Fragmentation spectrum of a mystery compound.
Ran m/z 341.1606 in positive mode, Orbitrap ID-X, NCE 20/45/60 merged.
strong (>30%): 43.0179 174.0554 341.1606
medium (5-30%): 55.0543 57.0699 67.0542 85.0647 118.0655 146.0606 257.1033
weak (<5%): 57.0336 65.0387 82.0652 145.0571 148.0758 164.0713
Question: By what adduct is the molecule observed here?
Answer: [M+H]+
Question: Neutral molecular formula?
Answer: C18H20N4O3
Question: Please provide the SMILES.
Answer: O=C1CCc2cc(C(=O)Nc3cnn(CC4CCCO4)c3)ccc2N1
